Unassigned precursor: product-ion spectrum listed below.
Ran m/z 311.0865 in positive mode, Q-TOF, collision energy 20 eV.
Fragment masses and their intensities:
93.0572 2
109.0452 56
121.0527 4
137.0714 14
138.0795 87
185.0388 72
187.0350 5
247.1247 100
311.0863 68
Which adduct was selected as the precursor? [M+H]+. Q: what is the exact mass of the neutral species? 310.0787. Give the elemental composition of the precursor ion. C14H16FN2O3S+. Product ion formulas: 137.0714 C7H9N2O+; 121.0527 C7H7NO+; 109.0452 C7H6F+. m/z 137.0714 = C7H9N2O+. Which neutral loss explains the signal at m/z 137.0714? C7H7FO2S. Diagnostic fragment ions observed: 109.0452 = fluorobenzyl. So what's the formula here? C14H15FN2O3S. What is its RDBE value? 8. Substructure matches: methoxy; sulfonamide; benzene ring; pyridine; aryl fluoride. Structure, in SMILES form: COc1ccc(C)nc1NS(=O)(=O)Cc1cccc(F)c1.
